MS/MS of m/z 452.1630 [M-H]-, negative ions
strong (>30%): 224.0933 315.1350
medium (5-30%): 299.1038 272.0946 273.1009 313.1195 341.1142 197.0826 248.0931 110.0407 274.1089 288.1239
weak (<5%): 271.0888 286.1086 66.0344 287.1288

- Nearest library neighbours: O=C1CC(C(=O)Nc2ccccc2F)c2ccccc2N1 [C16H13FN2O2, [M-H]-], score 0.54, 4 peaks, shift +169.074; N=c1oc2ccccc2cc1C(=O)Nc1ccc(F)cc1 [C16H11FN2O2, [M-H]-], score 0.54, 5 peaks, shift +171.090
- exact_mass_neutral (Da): 453.1713
- Molecular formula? C25H20FN7O
- Structure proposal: Cn1cc(-c2ccc3c(Nc4cccc(NC(=O)Nc5cccc(F)c5)c4)ncnc3c2)cn1
- Common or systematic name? SP-96
- Instrument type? Orbitrap ID-X
- Collision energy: NCE 60
